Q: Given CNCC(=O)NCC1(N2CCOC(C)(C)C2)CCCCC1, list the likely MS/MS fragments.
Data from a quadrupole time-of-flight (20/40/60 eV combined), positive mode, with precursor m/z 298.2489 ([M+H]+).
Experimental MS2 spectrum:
ions:
- {mz: 67.0543, intensity: 6}
- {mz: 89.0710, intensity: 12}
- {mz: 93.0702, intensity: 3}
- {mz: 95.0860, intensity: 47}
- {mz: 112.1124, intensity: 25}
- {mz: 116.1073, intensity: 23}
- {mz: 183.1498, intensity: 91}
- {mz: 298.2495, intensity: 100}
